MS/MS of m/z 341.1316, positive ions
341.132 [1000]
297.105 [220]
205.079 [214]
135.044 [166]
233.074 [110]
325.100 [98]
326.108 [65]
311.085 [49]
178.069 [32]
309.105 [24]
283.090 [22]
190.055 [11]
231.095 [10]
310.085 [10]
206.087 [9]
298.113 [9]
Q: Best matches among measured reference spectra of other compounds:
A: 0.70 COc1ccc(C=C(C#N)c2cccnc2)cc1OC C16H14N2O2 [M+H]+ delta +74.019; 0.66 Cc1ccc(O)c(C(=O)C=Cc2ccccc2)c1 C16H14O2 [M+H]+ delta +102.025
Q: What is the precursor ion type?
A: [M+H]+
Q: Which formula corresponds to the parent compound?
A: C19H20N2O2S
Q: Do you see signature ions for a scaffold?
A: 135.044 = methylenedioxybenzyl or methoxybenzoyl
Q: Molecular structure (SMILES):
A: CCc1c(C)nc2sc(C(=O)c3ccc(OC)cc3)c(N)c2c1C
Q: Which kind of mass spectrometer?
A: Orbitrap ID-X
Q: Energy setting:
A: stepped or merged NCE 20/60
